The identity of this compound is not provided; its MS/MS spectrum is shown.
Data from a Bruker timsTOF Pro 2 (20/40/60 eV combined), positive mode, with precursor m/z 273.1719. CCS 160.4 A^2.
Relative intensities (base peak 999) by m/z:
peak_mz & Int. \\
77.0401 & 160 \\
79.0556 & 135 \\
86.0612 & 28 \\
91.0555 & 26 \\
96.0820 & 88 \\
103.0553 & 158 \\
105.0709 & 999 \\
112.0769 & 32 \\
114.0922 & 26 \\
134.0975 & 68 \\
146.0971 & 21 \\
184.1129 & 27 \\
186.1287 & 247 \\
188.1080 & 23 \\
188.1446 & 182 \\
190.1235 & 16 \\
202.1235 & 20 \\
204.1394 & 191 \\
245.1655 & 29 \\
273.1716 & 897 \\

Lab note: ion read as [M+H]+, so M = 273.1719 - 1.0073 = 272.1646 Da.
The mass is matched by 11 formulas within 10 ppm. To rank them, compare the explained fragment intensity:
C15H20N4O +3.4 ppm, 100%
C8H17FN10 +9.0 ppm, 97%
C12H21FN4O2 -0.8 ppm, 91%
C13H25N2O2P -2.7 ppm, 64%
C12H24N4OS -9.0 ppm, 63%
Only C15H20N4O explains m/z 112.0769, assigning it to C6H10NO+; C8H17FN10 does not.
Assigned: C15H20N4O; ppm error +3.4; rings + double bonds 8.
Reading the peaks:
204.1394 C13H18NO+, loss of C2H3N3
188.1446 C13H18N+, loss of C2H3N3O
186.1287 C13H16N+, loss of C2H5N3O
105.0709 C8H9+, loss of C7H12N4O
77.0401 C6H5+, loss of C9H16N4O; phenyl
Assigned: 1-(2-phenylethyl)-3-[(1H-1,2,3-triazol-1-yl)methyl]pyrrolidin-3-ol / C15H20N4O / n1(CC2(O)CCN(CCc3ccccc3)C2)ccnn1
